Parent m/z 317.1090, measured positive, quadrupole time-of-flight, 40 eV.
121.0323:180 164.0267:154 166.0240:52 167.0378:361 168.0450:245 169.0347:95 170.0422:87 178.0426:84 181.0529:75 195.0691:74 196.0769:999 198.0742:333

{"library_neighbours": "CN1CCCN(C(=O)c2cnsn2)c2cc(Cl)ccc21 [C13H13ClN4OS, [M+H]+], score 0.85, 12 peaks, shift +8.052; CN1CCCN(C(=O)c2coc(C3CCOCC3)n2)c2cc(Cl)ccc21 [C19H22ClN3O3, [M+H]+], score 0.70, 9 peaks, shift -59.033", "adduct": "[M+H]+", "formula": "C14H21ClN2O2S", "precursor_ion": "C14H22ClN2O2S+", "rdbe": "5", "smiles": "CN1CCCN(CCCS(C)(=O)=O)c2cc(Cl)ccc21"}
